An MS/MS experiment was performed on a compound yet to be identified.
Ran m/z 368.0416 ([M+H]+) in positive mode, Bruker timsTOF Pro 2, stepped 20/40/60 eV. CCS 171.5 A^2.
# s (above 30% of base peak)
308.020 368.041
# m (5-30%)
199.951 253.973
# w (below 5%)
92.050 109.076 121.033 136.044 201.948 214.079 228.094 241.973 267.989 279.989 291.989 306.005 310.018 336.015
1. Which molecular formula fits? C15H15BrFN3O2
2. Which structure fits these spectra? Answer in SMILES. COC(=O)C1CCc2nnc(-c3ccc(F)cc3Br)n2CC1
